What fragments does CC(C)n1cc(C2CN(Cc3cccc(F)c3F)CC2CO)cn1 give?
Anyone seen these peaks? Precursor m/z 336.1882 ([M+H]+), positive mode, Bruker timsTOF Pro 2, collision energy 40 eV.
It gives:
big peaks (30-100%) at m/z 127.036.
mid-size peaks (5-30%) at m/z 121.076, 139.087, 156.062, 181.134.
small peaks (0-5%) at m/z 107.061.
CCS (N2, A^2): 183.9
